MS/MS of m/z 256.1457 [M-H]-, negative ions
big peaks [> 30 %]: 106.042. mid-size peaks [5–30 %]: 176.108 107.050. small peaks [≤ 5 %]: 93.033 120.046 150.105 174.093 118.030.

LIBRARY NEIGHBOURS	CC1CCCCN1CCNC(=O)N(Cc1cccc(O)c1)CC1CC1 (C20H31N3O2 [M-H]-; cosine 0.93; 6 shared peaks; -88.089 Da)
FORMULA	C15H19N3O
PRECURSOR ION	C15H18N3O-
FRAGMENTS	176.108 C11H14NO-, 107.050 C7H7O-, 106.042 C5H4N3-, 93.033 C6H5O-
SMILES	CC1(C)CN(Cc2c[nH]cn2)Cc2ccccc2O1
INSTRUMENT	Bruker timsTOF Pro 2
COLLISION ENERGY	40 eV
CCS	164.6
